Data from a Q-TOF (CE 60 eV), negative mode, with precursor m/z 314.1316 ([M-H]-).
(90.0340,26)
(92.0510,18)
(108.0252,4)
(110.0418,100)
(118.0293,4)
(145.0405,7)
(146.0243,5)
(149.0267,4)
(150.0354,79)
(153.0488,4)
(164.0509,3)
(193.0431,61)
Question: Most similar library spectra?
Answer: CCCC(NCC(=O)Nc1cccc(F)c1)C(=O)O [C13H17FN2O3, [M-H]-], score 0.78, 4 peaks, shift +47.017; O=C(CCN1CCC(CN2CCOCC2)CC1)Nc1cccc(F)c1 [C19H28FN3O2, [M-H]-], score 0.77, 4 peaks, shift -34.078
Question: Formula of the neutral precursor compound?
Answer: C17H18FN3O2
Question: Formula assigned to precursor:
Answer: C17H17FN3O2-
Question: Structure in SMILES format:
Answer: CCN(CC(=O)Nc1ccc(F)c(C(N)=O)c1)c1ccccc1
